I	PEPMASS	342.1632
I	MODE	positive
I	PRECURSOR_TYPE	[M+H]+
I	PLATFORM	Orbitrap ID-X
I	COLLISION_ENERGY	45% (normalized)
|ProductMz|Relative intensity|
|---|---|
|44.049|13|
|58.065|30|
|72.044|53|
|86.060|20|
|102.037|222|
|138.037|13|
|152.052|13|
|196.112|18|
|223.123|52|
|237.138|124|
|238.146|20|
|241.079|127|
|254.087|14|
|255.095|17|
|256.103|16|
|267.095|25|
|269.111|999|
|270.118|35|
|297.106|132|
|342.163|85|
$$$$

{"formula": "C19H23N3OS", "smiles": "Cc1cccc(-c2nc3c(c(SCC(=O)N(C)C)n2)CCCC3)c1"}
